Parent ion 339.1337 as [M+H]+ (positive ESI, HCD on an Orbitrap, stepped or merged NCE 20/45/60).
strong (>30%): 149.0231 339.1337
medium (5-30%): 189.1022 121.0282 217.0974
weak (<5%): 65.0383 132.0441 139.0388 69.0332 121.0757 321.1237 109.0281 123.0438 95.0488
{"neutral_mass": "338.1267", "precursor_ion": "C19H19N2O4+", "fragments": "217.0974 C12H13N2O2+; 189.1022 C11H13N2O+; 149.0231 C8H5O3+; 132.0441 C8H6NO+; 121.0282 C7H5O2+; 65.0383 C5H5+", "formula": "C19H18N2O4", "smiles": "Cc1cc(NC(=O)c2ccc3c(c2)OCO3)ccc1N1CCCC1=O"}
